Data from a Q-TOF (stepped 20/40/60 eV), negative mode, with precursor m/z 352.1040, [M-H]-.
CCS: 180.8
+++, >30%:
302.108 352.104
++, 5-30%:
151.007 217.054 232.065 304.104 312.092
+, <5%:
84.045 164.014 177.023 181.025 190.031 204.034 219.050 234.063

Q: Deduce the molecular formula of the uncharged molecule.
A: C17H18ClF2N3O
Q: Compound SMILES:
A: CC1(C(=O)N2CCCCC2c2nc3cc(Cl)ccc3[nH]2)CC1(F)F
Q: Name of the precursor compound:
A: 5-chloro-2-[1-(2,2-difluoro-1-methylcyclopropanecarbonyl)piperidin-2-yl]-1H-1,3-benzodiazole
